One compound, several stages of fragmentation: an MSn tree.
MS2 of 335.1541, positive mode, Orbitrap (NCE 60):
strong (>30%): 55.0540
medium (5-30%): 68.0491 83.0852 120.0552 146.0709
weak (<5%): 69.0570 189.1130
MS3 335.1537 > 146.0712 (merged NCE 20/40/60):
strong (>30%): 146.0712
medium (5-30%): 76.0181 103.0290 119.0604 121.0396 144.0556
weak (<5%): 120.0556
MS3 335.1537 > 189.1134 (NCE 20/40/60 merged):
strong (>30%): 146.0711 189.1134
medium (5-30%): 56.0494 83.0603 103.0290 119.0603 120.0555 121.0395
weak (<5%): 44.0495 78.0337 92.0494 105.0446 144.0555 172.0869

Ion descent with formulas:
C16H23N4O2S+ -(C8H15NO2S)-> C8H8N3+
C16H23N4O2S+ -(C6H10O2S)-> C10H13N4+
Q: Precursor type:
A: [M+H]+
Q: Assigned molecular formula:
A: C16H22N4O2S
Q: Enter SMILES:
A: N#Cc1ccnc(N2CCN(S(=O)(=O)CC3CCCC3)CC2)c1
